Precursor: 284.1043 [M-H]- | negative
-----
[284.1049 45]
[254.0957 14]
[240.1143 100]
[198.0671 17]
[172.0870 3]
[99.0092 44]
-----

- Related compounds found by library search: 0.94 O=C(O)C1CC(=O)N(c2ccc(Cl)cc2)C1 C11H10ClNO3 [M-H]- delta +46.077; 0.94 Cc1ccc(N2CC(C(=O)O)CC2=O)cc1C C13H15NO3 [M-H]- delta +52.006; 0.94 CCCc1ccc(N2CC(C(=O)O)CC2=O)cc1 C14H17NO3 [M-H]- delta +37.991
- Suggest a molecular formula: C15H15N3O3
- Write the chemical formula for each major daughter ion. 254.0957 C14H12N3O2-, 240.1143 C14H14N3O-, 198.0671 C11H8N3O-, 172.0870 C10H10N3-, 99.0092 C4H3O3-
- Which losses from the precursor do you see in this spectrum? CH2O (formaldehyde) to 254.0957; CO2 (carbon dioxide) to 240.1143
- Assigned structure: O=C(O)C1CC(=O)N(c2cccc(Cn3cccn3)c2)C1
- MS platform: Bruker timsTOF Pro 2
- Energy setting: 20 eV
- Collision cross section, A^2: 176.6
